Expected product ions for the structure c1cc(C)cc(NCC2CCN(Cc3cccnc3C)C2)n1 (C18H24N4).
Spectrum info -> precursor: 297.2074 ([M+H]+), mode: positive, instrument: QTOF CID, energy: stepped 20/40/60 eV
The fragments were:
major (30-100%): 106.066 [C7H8N+]; 108.081 [C7H10N+]; 297.208 [C18H25N4+]
moderate (5-30%): 93.058 [C6H7N+]; 109.077 [C6H9N2+]; 121.076 [C7H9N2+]; 190.134 [C11H16N3+]; 192.150 [C11H18N3+]
CCS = 168.0
